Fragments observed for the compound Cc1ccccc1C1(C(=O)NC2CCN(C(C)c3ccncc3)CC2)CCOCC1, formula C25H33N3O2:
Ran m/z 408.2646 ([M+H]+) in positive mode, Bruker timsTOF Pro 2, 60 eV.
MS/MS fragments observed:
- 105.0704; 999 C8H9+
- 117.0704; 868 C9H9+
- 131.0861; 744 C10H11+
- 106.0667; 742 C7H8N+
- 119.0861; 693 C9H11+
- 142.0782; 605 C11H10+
- 145.1016; 562 C11H13+
- 91.0549; 315 C7H7+
Collision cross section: 201.2
